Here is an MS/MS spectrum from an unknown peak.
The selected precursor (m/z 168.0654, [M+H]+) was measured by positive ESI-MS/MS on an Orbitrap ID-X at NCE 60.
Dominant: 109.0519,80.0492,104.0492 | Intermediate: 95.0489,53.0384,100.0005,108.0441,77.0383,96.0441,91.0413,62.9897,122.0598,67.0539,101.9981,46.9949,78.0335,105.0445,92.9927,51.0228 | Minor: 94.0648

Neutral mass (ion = [M+H]+): 168.0654 - 1.0073 = 167.0581 Da.
The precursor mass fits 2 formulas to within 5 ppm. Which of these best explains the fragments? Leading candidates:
C6H11F2NS +0.6 ppm, 11%
C8H9NO3 -0.7 ppm, 83%
C6H11F2NS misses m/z 109.0519; C8H9NO3 gets it as C6H7NO+.
C8H9NO3 (-0.7 ppm, RDBE 5) gives the best fit to the product ions.
Top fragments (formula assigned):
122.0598 C7H8NO+, loss of formic acid (or H2O + CO) (CH2O2)
109.0519 C6H7NO+, loss of C2H3O2
108.0441 C6H6NO+, loss of acetic acid (C2H4O2)
104.0492 C7H6N+, loss of CH4O3
96.0441 C5H6NO+, loss of C3H4O2
91.0413 C6H5N+, loss of C2H5O3
80.0492 C5H6N+, loss of C3H4O3
The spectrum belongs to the C8H9NO3 compound O=C(O)CCc1ccc(=O)[nH]c1.
